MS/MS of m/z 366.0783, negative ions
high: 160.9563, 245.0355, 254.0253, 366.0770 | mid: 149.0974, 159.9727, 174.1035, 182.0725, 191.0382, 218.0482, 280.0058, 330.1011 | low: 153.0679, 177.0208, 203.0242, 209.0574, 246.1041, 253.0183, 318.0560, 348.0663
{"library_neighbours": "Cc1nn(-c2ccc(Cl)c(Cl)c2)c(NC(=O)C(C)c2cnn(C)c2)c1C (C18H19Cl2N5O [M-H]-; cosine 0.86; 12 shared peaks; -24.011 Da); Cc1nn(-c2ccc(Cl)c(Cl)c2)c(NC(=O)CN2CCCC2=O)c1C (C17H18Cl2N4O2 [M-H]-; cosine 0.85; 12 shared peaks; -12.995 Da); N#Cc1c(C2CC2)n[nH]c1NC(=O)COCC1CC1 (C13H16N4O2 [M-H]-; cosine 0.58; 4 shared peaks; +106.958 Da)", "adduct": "[M-H]-", "formula": "C17H19Cl2N3O2", "fragments": "254.0253 C11H10Cl2N3-; 218.0482 C11H9ClN3-; 191.0382 C10H8ClN2-", "smiles": "Cc1nn(-c2ccc(Cl)c(Cl)c2)c(NC(=O)C2CCOCC2)c1C", "instrument": "Bruker timsTOF Pro 2", "collision_energy": "40 eV", "ccs": "197.6"}
